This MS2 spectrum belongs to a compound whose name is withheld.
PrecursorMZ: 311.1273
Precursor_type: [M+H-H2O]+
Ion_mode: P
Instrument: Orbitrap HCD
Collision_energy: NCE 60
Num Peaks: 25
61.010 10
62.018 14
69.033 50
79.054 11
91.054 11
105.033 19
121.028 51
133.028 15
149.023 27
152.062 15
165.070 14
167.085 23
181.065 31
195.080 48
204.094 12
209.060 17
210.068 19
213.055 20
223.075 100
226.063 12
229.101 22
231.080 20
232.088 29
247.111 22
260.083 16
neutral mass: 328.1311
fragments: 223.075 C15H11O2+, 195.080 C14H11O+, 181.065 C13H9O+, 121.028 C7H5O2+, 69.033 C4H5O+
neutral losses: C4H8O2 (C4H8O2) to 223.075
diagnostic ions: 105.033 = benzoyl
formula: C19H20O5
class: Benzenoids / Tetralins
smiles: C1CC2(O)C(C(=O)c3cccc(O)c3C2O)C2=C1CC(C)CC2=O
name: Panglimycin C
